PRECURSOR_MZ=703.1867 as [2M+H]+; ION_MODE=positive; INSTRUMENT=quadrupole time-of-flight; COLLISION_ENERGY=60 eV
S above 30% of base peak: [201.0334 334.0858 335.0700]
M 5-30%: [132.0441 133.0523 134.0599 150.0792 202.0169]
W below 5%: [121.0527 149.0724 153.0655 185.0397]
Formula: C15H17N3O5S
Fragments: 334.0858 C15H16N3O4S+; 202.0169 C7H8NO4S+; 149.0724 C8H9N2O+; 134.0599 C8H8NO+; 132.0441 C8H6NO+
Groups: carboxylic acid; amide; aniline nitrogen; sulfonamide; benzene ring
Smiles: CCn1cc(S(=O)(=O)N(C)c2ccc(C(N)=O)cc2)cc1C(=O)O
